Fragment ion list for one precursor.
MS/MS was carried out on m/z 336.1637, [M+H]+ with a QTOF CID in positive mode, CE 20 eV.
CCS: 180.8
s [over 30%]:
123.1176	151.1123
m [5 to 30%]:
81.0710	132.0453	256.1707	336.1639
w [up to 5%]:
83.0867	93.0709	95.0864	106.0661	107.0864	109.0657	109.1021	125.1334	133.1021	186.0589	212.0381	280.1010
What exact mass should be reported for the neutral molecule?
335.1555
Which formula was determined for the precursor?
C18H26NO3S+
For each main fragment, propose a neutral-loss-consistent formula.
151.1123 C10H15O+; 132.0453 C8H6NO+; 123.1176 C9H15+
Looking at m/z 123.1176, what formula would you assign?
C9H15+
If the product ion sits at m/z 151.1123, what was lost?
C8H11NO2S
Neutral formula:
C18H25NO3S
Rings/DBs:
7
Please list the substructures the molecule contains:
amide, sulfone, benzene ring
Structure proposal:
CC(C)=CC1C(C(=O)Nc2ccccc2CS(C)(=O)=O)C1(C)C
Common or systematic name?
N-[2-(methanesulfonylmethyl)phenyl]-2,2-dimethyl-3-(2-methylprop-1-en-1-yl)cyclopropane-1-carboxamide
